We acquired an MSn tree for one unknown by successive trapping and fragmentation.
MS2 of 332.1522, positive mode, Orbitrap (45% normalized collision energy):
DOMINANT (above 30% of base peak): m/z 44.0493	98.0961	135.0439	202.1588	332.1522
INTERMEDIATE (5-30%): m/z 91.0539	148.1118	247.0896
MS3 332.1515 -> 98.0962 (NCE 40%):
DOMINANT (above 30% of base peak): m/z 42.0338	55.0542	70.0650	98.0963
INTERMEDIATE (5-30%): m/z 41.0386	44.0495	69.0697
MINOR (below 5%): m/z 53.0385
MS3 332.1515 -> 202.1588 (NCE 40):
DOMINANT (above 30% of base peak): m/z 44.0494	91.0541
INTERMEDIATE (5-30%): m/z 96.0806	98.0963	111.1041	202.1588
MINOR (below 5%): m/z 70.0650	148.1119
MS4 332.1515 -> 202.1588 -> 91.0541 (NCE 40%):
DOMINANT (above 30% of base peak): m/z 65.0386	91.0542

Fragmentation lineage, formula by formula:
C18H23ClN3O+ -(C12H11ClN2O)-> C6H12N+
C18H23ClN3O+ -(C4H3ClN2O)-> C14H20N+ -(C7H13N)-> C7H7+
{"adduct": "[M+H]+", "formula": "C18H22ClN3O", "smiles": "Clc1cnc(OC2CCN(CCCc3ccccc3)CC2)nc1"}
